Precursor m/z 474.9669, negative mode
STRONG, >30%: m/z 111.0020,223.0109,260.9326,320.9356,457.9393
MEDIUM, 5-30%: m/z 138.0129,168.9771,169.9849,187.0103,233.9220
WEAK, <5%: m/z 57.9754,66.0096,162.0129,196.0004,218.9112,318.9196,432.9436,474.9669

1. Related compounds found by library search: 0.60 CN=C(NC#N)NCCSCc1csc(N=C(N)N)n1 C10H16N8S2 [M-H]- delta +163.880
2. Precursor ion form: [M-H]-
3. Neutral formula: C14H17BrN6O2S3
4. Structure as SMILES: NC(N)=Nc1nc(CSCCN=CNS(=O)(=O)c2ccc(Br)cc2)cs1
5. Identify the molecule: Ebrotidine
6. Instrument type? Orbitrap ID-X
7. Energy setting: NCE 30%
